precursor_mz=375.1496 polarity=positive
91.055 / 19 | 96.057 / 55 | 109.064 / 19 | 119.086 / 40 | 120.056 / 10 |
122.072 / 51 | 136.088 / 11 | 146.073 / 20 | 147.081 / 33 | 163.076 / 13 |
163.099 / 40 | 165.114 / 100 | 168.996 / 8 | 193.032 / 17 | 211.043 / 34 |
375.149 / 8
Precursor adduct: [M+H]+
Calc. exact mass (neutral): 374.1413
Formula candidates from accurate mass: C18H22N4O3S (+2.8 ppm), C10H27ClN8OS2 (-3.9 ppm), C19H15FN8 (+5.2 ppm), C19H23N2O4P (+7.4 ppm); 102 CHNOPSFCl formulas within 10 ppm
Best-fit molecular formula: C18H22N4O3S
MS2 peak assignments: 211.043 C10H11O3S+; 165.114 C8H13N4+; 163.099 C8H11N4+; 147.081 C10H11O+; 122.072 C6H8N3+; 119.086 C9H11+; 96.057 C4H6N3+; 91.055 C7H7+
Neutral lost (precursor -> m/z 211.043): C8H12N4
Any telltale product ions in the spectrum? 91.055 = benzyl/tropylium
Functional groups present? sulfonamide, benzene ring, piperazine
Enter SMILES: CC1(C)Cc2cccc(S(=O)(=O)N3CCN(c4cnccn4)CC3)c2O1
Which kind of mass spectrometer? Bruker timsTOF Pro 2
Energy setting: 40 eV
CCS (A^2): 186.9
